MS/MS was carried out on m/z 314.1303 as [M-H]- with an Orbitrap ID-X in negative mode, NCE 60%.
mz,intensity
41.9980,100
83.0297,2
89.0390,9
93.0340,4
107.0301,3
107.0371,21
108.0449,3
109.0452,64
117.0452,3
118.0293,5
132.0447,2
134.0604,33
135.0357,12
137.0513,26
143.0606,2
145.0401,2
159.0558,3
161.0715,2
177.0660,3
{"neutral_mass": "315.1383", "formula": "C17H18FN3O2", "fragments": "137.0513 C7H6FN2-, 135.0357 C7H4FN2-, 134.0604 C8H8NO-, 107.0371 C6H5NO-, 107.0301 C7H4F-, 93.0340 C6H5O-, 89.0390 C7H5-, 41.9980 CNO-", "smiles": "COc1ccccc1NC(C)C(=O)NN=Cc1ccc(F)cc1", "name": "N'-(4-fluorobenzylidene)-2-(2-methoxyanilino)propanohydrazide"}
